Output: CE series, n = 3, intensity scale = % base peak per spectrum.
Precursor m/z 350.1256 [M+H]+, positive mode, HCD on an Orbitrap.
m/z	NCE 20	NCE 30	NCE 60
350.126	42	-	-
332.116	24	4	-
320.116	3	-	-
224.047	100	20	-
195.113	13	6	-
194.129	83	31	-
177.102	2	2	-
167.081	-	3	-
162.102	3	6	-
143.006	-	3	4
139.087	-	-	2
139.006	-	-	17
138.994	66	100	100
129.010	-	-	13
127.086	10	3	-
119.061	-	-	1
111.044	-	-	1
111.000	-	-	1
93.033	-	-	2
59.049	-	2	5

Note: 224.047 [C11H11ClNO2+] is the top peak at low CE, replaced by 138.994 [C7H4ClO+] once the energy is high.
{"fragments": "332.116 C17H19ClN3O2+, 224.047 C11H11ClNO2+, 195.113 C10H15N2O2+, 194.129 C10H16N3O+, 138.994 C7H4ClO+", "formula": "C17H20ClN3O3", "smiles": "COCCn1cc(C2OCCC2NC(=O)c2ccc(Cl)cc2)cn1"}
